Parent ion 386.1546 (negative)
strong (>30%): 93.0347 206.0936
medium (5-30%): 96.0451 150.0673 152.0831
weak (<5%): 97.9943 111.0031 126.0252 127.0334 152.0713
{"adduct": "[M-H]-", "formula": "C20H25N3O3S", "fragments": "127.0334 C5H7N2S-; 96.0451 C5H6NO-; 93.0347 C6H5O-", "smiles": "CCc1cnc(NC(=O)C2CCCN(C(=O)CCOc3ccccc3)C2)s1", "instrument": "Bruker timsTOF Pro 2", "collision_energy": "60 eV", "ccs": "196.0"}
